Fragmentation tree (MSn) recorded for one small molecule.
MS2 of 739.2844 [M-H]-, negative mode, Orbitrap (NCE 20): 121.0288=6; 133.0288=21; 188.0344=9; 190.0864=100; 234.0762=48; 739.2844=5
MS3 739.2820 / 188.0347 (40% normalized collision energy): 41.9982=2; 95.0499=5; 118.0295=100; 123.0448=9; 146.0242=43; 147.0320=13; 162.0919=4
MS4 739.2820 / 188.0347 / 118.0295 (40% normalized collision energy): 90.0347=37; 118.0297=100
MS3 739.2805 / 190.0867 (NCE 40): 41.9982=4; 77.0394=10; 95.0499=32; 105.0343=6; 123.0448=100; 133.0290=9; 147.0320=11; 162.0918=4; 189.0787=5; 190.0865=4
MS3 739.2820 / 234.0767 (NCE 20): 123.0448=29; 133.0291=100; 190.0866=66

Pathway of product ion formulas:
C37H47N4O8S2-, minus C26H35N3O6S2 gives C11H12NO2-
formula: C37H48N4O8S2
class: Carboxylic acids and derivatives / Amino acids, peptides, and analogues
smiles: S1(=O)(=O)NC(CCCC)(CCCC)CN(c2ccccc2)c2cc(SC)c(OCC(=O)NC(C(=O)NC(CC)C(=O)O)c3ccc(O)cc3)cc21
name: Odevixibat
